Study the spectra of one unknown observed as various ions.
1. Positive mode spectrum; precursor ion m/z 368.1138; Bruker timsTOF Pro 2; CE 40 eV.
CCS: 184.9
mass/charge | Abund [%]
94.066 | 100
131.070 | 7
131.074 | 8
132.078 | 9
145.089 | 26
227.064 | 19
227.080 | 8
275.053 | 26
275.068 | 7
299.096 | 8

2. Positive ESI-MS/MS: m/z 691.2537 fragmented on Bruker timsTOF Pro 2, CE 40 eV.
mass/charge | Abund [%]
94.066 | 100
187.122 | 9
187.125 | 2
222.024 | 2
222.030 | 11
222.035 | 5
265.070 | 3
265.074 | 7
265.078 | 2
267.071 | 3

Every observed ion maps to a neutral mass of 345.1246 from 368.1138 as [M+Na]+; 345.1232 from 691.2537 as [2M+H]+.
Formula: C18H20ClN3O2
Fragments: from the [2M+H]+ precursor, 265.074 C13H14ClN2O2+, 187.122 C12H15N2+, 94.066 C6H8N+
Smiles: CN(Cc1cccn1C)C(=O)c1cc(N2CCCC2=O)ccc1Cl
